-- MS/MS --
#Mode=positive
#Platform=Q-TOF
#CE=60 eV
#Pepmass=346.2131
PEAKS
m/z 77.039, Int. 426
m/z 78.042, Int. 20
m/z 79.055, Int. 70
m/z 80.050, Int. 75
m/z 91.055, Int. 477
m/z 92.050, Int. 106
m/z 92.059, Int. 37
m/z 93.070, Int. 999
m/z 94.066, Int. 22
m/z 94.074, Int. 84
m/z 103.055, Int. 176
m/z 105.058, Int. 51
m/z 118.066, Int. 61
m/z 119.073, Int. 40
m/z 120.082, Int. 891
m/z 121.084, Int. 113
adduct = [M+H]+
formula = C19H27N3O3
smiles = CC(C)c1cccc(C(=O)N2CCC(C3CCC(C(N)=O)O3)CC2)n1
name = (2R,5S)-5-{1-[6-(propan-2-yl)pyridine-2-carbonyl]piperidin-4-yl}oxolane-2-carboxamide
